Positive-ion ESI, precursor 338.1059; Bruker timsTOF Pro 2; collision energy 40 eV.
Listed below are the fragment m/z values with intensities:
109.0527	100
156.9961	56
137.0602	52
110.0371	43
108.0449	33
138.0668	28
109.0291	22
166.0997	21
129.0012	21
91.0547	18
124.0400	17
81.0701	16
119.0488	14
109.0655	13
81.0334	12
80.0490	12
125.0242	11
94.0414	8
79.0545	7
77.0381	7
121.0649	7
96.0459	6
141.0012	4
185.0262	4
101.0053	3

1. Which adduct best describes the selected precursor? [M+H]+
2. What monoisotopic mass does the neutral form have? 337.0984
3. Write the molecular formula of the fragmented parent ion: C16H20NO5S+
4. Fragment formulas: 156.9961 C6H5O3S+; 138.0668 C8H10O2+; 137.0602 C8H9O2+; 109.0527 C6H7NO+; 108.0449 C6H6NO+
5. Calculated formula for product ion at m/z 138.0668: C8H10O2+
6. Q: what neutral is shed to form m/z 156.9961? C10H15NO2
7. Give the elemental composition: C16H19NO5S
8. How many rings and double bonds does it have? 8
9. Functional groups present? phenol, aniline nitrogen, sulfonamide, benzene ring
10. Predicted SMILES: CCOc1ccc(OCC)c(S(=O)(=O)Nc2cccc(O)c2)c1
